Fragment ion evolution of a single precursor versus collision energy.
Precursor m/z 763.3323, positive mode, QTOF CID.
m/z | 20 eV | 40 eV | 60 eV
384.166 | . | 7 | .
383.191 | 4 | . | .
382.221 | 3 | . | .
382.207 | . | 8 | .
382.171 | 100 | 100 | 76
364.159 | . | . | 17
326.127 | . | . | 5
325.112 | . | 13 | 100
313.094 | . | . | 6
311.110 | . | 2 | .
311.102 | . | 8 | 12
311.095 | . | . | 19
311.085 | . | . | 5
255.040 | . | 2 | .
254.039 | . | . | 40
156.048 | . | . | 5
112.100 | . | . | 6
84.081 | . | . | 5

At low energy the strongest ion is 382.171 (C20H24N5OS+), but at high energy 325.112 (C17H17N4OS+) outgrows it.
1. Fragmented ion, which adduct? [2M+H]+
2. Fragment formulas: 382.171 C20H24N5OS+; 364.159 C20H22N5S+; 325.112 C17H17N4OS+; 311.095 C16H15N4OS+; 254.039 C13H8N3OS+
3. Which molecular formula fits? C20H23N5OS
4. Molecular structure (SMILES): CC1CN(C(=O)c2csc(-c3cnn(-c4ccccc4)c3)n2)C(C)CN1C
5. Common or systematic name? 1,2,5-trimethyl-4-[2-(1-phenyl-1H-pyrazol-4-yl)-1,3-thiazole-4-carbonyl]piperazine
